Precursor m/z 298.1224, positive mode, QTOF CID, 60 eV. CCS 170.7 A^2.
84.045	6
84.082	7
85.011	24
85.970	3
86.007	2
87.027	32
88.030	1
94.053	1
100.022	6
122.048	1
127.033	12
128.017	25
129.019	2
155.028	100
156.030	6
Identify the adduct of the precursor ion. [M+H]+
Formulas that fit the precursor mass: C13H19N3O3S (+1.4 ppm), C9H19N3O8 (-7.0 ppm), C13H19F4NS (-7.8 ppm); 32 CHNOPSFCl formulas within 10 ppm
Based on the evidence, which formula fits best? C13H19N3O3S
Which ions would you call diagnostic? 84.082 = tetrahydropyridinium (piperidine type)
In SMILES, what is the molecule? COC1CCCN(C(=O)C(=O)Nc2nc(C)c(C)s2)C1
